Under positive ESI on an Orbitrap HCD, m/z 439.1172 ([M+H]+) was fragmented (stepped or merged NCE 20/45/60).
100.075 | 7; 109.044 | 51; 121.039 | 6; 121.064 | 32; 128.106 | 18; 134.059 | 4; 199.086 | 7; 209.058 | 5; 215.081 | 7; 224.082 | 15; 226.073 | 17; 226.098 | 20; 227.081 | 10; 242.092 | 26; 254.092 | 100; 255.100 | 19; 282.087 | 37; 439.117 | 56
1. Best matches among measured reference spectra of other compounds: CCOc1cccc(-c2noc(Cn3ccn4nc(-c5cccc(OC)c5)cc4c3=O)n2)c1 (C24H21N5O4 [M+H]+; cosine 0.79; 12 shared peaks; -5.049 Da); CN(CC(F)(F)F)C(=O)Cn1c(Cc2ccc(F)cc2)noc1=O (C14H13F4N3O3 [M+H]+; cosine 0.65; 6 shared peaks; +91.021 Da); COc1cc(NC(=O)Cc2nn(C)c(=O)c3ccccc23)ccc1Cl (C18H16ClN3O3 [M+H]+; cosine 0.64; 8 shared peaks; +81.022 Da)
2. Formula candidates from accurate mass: C15H18F4N6O3S (+0.5 ppm), C22H19ClN4O4 (+1.0 ppm), C16H20F2N2O10 (+3.0 ppm); 142 CHNOPSFCl formulas within 5 ppm
3. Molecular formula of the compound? C22H19ClN4O4
4. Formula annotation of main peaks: 282.087 C15H12N3O3+, 254.092 C14H12N3O2+, 242.092 C13H12N3O2+, 226.098 C13H12N3O+, 224.082 C13H10N3O+
5. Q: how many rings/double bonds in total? 15
6. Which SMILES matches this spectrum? c1(=O)c2cc(-c3ccc(OC)cc3)nn2ccn1CC(=O)Nc1cc(Cl)ccc1OC
